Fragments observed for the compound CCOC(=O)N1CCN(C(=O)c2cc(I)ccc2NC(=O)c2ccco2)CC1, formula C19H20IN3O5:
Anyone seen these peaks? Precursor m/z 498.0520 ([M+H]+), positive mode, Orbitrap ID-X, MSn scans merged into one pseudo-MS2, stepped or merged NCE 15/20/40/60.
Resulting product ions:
42.0338 -- 0.04 C2H4N+; 44.0495 -- 0.34 C2H6N+; 56.0494 -- 0.02 C3H6N+; 70.0650 -- 0.11 C4H8N+; 71.0603 -- 0.06; 85.0759 -- 0.08 C4H9N2+; 87.0916 -- 0.56 C4H11N2+; 88.0392 -- 0.08 C3H6NO2+; 95.0127 -- 0.06 C5H3O2+; 113.0709 -- 0.68 C5H9N2O+; 116.0706 -- 0.03 C5H10NO2+; 145.0158 -- 0.03; 159.1127 -- 1.00 C7H15N2O2+; 197.1284 -- 0.02; 213.0420 -- 0.02 C12H7NO3+; 215.9306 -- 0.08 C6H3IN+; 271.9200 -- 0.46 C8H3INO2+; 339.9462 -- 0.30 C12H7INO3+
